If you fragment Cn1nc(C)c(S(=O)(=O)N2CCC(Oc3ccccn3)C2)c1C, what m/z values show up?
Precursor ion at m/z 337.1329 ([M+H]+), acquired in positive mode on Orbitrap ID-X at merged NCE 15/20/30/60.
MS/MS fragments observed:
```text
56.0492(52)
68.0492(8)
96.0441(19)
109.0757(8)
125.0707(8)
173.0379(50)
242.0958(27)
337.1325(100)
```
